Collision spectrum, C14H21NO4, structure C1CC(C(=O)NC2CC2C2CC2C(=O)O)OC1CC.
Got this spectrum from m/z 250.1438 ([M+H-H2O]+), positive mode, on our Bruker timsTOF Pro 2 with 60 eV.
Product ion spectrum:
# +++ (>30%)
77.0388, 79.0543, 81.0699
# ++ (5-30%)
80.0496, 83.0368, 91.0531, 124.0761
# + (<5%)
65.0397
Collision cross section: 153.0
